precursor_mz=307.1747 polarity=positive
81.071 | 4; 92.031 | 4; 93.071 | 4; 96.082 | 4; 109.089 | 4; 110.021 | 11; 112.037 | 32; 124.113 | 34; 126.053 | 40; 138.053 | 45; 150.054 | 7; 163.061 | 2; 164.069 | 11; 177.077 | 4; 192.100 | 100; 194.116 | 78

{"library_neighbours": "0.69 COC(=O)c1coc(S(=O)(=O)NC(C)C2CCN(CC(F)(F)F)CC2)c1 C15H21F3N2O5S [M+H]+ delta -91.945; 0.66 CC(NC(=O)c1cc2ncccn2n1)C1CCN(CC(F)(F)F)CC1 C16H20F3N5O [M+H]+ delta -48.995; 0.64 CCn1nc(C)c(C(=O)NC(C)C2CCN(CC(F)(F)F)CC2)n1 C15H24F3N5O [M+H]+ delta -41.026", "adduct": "[M+H]+", "formula": "C13H21F3N4O", "smiles": "Cc1noc(CNC(C)C2CCN(CC(F)(F)F)CC2)n1", "instrument": "Bruker timsTOF Pro 2", "collision_energy": "40 eV", "ccs": "161.1"}
